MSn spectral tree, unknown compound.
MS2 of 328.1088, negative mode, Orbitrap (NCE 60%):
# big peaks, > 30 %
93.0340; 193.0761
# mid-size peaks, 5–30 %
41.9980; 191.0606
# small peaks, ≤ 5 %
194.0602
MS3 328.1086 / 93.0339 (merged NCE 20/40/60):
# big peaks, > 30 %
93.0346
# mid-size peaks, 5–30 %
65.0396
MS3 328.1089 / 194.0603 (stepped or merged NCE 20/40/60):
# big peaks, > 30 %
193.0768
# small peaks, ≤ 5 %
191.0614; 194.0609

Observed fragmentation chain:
C20H14N3O2-, minus C14H9N3O gives C6H5O-
1. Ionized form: [M-H]-
2. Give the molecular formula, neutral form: C20H15N3O2
3. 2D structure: C(=O)(NNc1c2ccccc2nc2ccccc12)c1ccc(O)cc1
